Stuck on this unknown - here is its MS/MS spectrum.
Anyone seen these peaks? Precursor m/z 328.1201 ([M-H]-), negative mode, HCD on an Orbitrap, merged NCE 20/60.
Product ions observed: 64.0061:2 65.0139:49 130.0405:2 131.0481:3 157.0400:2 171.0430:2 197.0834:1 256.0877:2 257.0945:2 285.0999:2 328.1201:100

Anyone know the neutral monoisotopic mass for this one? 329.1277. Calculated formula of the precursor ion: C19H14N5O-. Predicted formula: C19H15N5O. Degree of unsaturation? 15. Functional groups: nitrile; benzene ring; furan; pyrazole; pyrimidine. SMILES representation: C(#N)c1c(-c2ccc(C)o2)nc2cc(-c3cccc(C)c3)nn2c1N.
